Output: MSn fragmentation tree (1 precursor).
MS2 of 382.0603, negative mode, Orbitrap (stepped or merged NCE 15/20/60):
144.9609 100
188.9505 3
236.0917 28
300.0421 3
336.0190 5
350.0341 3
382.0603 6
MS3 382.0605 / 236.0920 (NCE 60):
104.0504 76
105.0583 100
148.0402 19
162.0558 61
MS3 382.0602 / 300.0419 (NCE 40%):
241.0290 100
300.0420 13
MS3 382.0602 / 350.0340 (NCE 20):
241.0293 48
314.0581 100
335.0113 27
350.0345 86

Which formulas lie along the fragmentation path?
C18H18Cl2NO4-, minus C6H4Cl2 gives C12H14NO4-
C18H18Cl2NO4-, minus C2H7ClO gives C16H11ClNO3-
C18H18Cl2NO4-, minus CH4O gives C17H14Cl2NO3-
How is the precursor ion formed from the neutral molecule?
[M-H]-
Chemical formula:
C18H19Cl2NO4
Candidate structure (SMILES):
CCOC(=O)C1=C(C)NC(C)=C(C(=O)OC)C1c1cccc(Cl)c1Cl
Substance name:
felodipine
